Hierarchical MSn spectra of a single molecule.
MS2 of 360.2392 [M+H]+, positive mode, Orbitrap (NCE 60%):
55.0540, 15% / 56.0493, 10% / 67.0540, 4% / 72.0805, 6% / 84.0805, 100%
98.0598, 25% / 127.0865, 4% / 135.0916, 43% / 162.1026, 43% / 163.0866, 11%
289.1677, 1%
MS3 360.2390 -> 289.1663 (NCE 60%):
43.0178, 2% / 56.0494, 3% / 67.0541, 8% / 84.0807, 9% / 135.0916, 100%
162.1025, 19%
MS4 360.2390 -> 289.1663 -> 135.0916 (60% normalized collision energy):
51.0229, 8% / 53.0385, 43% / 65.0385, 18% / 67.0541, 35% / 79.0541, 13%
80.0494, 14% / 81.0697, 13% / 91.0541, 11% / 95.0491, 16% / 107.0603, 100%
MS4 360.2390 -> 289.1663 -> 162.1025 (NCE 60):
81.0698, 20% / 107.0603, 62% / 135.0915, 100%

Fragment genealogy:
C19H30N5O2+ -(C4H9N)-> C15H21N4O2+ -(C7H10N2O2)-> C8H11N2+
C19H30N5O2+ -(C4H9N)-> C15H21N4O2+ -(C6H9NO2)-> C9H12N3+
{"formula": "C19H29N5O2", "smiles": "O=C(Cc1n[nH]c2c1CCCC2)NC1CCCN(C(=O)N2CCCC2)C1"}
